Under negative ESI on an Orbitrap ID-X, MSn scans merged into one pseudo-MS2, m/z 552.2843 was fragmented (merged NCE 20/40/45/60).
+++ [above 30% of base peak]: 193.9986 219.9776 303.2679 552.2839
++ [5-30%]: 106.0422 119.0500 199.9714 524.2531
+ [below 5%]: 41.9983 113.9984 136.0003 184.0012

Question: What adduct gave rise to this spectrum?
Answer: [M-H]-
Question: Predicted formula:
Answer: C31H43ClF3NO2
Question: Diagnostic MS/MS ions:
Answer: 41.9983 = cyanate
Question: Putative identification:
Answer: CTPB
Question: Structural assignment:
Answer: CCCCCCCCCCCCCCCc1cccc(OCC)c1C(=O)Nc1ccc(Cl)c(C(F)(F)F)c1
